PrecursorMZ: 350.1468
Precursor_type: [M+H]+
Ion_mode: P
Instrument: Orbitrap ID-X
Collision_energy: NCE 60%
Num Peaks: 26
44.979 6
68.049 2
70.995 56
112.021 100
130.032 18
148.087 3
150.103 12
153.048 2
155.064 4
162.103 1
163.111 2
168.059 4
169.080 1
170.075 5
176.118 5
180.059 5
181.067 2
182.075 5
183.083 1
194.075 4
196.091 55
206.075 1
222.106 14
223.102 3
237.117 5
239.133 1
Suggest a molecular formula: C16H23N5S2. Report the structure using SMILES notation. CCc1cc(N2CCN(Cc3csc(C)n3)CC2)nc(SC)n1.
